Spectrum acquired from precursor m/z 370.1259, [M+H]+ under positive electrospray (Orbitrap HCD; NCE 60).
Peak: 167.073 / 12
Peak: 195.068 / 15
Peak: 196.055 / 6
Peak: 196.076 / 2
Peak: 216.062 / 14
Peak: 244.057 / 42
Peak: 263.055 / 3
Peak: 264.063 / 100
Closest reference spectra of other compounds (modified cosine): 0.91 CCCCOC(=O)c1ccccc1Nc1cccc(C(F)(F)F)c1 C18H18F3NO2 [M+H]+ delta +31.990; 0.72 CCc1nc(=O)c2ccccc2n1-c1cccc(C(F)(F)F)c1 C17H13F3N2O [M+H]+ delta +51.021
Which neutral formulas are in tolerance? C18H18F3NO4 (-0.5 ppm), C15H28ClNO3S2 (-3.5 ppm), C9H17F6N7S (+4.3 ppm); 49 CHNOPSFCl formulas within 5 ppm
Write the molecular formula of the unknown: C18H18F3NO4
Which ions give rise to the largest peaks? 264.063 C14H9F3NO+, 244.057 C14H8F2NO+, 216.062 C13H8F2N+, 195.068 C13H9NO+, 167.073 C12H9N+
Q: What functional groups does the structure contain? ester, alcohol, aniline nitrogen, benzene ring, trifluoromethyl
SMILES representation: O=C(OCCOCCO)c1ccccc1Nc1cccc(C(F)(F)F)c1
Common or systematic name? Etofenamate
